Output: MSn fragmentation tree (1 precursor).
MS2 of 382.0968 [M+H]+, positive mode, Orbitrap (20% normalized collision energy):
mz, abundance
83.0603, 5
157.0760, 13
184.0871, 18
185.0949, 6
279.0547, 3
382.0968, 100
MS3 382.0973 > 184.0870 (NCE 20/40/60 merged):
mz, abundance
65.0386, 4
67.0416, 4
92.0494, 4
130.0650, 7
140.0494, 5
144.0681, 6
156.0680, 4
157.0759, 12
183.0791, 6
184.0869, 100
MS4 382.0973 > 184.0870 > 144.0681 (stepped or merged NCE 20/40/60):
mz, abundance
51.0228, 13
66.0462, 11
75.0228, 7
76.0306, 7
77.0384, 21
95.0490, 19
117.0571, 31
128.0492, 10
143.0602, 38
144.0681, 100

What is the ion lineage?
C18H16N5O3S+ -(C7H6N2O3S)-> C11H10N3+ -(C2H2N)-> C9H8N2+
FORMULA	C18H15N5O3S
SMILES	O=c1[nH]c2ccc(S(=O)(=O)N3Cc4cnn(-c5ccccc5)c4C3)cc2[nH]1
